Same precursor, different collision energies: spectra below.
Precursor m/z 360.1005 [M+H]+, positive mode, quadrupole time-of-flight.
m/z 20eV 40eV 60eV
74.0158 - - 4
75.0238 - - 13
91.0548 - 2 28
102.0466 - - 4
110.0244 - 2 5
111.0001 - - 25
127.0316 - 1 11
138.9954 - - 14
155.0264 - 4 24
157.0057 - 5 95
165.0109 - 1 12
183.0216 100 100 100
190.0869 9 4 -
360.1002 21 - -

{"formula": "C19H18ClNO4", "name": "4-[(7-chloro-2,3-dihydro-1,4-benzodioxin-6-yl)methyl]-4-azatricyclo[5.2.2.0,2,6]undec-8-ene-3,5-dione", "smiles": "O=C1C2C3C=CC(CC3)C2C(=O)N1Cc1cc2c(cc1Cl)OCCO2"}
